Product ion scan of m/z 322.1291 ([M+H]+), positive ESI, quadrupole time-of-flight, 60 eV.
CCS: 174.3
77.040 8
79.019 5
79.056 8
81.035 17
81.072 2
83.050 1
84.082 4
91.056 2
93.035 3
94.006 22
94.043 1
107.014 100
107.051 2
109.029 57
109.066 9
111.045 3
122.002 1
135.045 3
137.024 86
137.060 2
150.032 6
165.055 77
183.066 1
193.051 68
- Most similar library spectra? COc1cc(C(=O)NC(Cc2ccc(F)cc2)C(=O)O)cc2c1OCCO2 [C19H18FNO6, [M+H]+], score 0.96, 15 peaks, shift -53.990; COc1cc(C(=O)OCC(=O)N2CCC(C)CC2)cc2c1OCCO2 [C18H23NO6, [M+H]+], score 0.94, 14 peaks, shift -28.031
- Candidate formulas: C17H23NOS2 (-0.9 ppm), C16H19NO6 (+1.8 ppm), C11H20ClN5O4 (+4.5 ppm), C14H16FN5O3 (-5.9 ppm); 44 CHNOPSFCl formulas within 10 ppm
- Which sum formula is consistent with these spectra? C16H19NO6
- What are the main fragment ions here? 193.051 C10H9O4+, 165.055 C9H9O3+, 137.024 C7H5O3+, 109.029 C6H5O2+, 107.014 C6H3O2+
- What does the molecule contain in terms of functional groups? carboxylic acid, amide, methoxy, benzene ring, piperidine
- Any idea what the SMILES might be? COc1cc(C(=O)N2CCCC(C(=O)O)C2)cc2c1OCCO2
